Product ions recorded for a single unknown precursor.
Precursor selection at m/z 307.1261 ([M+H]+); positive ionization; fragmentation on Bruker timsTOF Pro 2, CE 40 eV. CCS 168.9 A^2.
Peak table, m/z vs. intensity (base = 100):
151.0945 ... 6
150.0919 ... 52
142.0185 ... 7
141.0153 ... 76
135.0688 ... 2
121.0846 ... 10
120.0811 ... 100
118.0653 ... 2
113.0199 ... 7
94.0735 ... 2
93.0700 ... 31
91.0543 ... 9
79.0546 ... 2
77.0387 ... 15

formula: C16H16F2N2O2
smiles: c1(C(=O)NCc2ncc(C)c(OC)c2C)ccc(F)cc1F
name: 2,4-difluoro-N-[(4-methoxy-3,5-dimethylpyridin-2-yl)methyl]benzamide
